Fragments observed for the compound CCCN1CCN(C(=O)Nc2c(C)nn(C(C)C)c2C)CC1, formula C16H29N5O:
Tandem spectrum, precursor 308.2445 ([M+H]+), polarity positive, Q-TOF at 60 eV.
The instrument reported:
129.139: 1.000
86.097: 0.850
152.119: 0.209
85.076: 0.194
84.081: 0.176
98.096: 0.164
87.092: 0.154
100.113: 0.151
